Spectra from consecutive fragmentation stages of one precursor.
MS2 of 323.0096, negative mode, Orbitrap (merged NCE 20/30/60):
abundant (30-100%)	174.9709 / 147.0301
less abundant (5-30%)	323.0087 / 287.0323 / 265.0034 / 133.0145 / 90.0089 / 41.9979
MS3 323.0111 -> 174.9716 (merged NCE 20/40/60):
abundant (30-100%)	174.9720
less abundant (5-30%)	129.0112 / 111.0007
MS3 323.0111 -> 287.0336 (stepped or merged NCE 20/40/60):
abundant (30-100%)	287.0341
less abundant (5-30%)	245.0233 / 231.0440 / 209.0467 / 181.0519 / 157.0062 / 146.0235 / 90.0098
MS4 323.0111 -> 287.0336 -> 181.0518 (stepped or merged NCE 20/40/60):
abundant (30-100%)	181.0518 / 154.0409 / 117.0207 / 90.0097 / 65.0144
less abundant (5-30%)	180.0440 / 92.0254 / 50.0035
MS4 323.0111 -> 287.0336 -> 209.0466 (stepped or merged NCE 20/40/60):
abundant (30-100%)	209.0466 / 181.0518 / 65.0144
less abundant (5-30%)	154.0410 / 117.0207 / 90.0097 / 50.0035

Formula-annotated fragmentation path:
C13H9Cl2N4O2- -(C6H4N4O)-> C7H5Cl2O-
C13H9Cl2N4O2- -(ClH)-> C13H8ClN4O2-
adduct	[M-H]-
formula	C13H10Cl2N4O2
smiles	Cc1cc(Cl)cc(Cl)c1OCC(=O)Nc1[nH]ncc1C#N
